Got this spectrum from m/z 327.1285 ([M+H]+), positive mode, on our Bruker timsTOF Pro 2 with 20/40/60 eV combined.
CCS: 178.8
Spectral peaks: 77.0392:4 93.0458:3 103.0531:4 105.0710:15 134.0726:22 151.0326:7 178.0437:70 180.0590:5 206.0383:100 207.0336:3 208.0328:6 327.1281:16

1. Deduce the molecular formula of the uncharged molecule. C17H18N4OS
2. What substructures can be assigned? amide, nitrile, thioether, benzene ring
3. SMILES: Cc1cccc(CNC(=O)CSc2nnc(C)c(C)c2C#N)c1
